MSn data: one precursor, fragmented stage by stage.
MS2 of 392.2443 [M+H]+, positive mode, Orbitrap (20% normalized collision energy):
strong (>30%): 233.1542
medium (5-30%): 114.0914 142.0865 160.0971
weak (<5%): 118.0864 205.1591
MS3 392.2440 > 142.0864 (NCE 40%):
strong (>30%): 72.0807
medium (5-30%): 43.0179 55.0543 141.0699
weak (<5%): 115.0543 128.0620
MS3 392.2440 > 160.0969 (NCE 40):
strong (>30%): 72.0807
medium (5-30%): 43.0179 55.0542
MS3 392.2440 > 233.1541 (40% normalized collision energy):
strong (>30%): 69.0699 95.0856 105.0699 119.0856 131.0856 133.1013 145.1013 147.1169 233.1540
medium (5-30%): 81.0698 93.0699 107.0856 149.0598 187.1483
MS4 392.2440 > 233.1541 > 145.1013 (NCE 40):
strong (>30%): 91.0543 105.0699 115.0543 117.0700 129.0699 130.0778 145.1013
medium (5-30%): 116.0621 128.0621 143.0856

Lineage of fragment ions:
C22H34NO5+ -(C15H22O3)-> C7H12NO2+
C22H34NO5+ -(C15H20O2)-> C7H14NO3+
C22H34NO5+ -(C7H13NO3)-> C15H21O2+ -(C4H8O2)-> C11H13+
{"formula": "C22H33NO5", "np_class": "Terpenoids; Sesquiterpenoids; Drimane sesquiterpenoids", "smiles": "C(=O)(OC1CCC(C)(C)C2CCC3=C(COC3=O)C12C)C(NC(C)=O)C(C)C", "name": "Purpuride", "reported_from": "Penicillium purpurogenum"}
